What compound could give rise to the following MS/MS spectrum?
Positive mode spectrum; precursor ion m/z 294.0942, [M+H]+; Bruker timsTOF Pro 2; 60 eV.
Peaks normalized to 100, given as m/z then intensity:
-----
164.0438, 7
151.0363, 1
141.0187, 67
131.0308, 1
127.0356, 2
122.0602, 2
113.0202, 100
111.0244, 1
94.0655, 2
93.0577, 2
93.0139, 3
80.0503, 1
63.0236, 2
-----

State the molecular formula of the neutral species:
C15H13F2NO3
Suggested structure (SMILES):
O=C(c1cccc(F)c1F)N1CCOC(c2ccco2)C1
